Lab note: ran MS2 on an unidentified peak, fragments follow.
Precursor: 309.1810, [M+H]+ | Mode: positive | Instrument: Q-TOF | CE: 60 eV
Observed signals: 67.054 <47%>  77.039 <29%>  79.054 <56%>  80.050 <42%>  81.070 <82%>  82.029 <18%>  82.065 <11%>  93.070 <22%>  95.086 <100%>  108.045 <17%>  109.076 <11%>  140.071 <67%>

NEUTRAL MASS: 308.1736
PRECURSOR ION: C16H25N2O4+
FRAGMENTS: 140.071 C7H10NO2+; 95.086 C7H11+; 81.070 C6H9+
FORMULA: C16H24N2O4
RDBE: 6
GROUPS: amide; alcohol; methoxy
SMILES: C(C(=O)N1CC(c2cc(COC)on2)C1)C1CCCCC1O
